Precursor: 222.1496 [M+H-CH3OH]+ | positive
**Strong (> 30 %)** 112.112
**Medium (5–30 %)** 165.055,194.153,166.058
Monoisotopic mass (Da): 253.1678. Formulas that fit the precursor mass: C11H24FNO4 (-1.6 ppm), C14H23NO3 (+2.9 ppm), C12H25F2NS (+3.8 ppm); 8 CHNOPSFCl formulas within 10 ppm. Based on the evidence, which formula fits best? C14H23NO3. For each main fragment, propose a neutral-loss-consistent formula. 194.153 C12H20NO+, 112.112 C7H14N+. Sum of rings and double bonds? 4. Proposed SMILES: COC(=O)C1(NC(=O)C2CCC2)CCC(C)CC1. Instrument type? Bruker timsTOF Pro 2. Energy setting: 20 eV. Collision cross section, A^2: 151.1.
